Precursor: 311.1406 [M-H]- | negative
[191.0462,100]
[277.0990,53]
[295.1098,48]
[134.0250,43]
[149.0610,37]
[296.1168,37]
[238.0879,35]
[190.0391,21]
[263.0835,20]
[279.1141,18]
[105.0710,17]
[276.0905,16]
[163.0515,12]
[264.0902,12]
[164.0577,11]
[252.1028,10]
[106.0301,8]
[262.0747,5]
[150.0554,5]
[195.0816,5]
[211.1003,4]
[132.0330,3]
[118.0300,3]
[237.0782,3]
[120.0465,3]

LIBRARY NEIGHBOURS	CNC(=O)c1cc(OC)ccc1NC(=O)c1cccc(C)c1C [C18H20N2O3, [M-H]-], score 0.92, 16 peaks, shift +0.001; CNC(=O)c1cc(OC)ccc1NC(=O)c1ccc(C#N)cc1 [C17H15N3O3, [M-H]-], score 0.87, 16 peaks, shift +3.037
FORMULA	C18H20N2O3
GROUPS	amide, methoxy, benzene ring
NAME	2-(2,4-dimethylbenzamido)-5-methoxy-N-methylbenzamide
SMILES	CNC(=O)c1cc(OC)ccc1NC(=O)c1ccc(C)cc1C
INSTRUMENT	Bruker timsTOF Pro 2
COLLISION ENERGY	40 eV
CCS	180.1
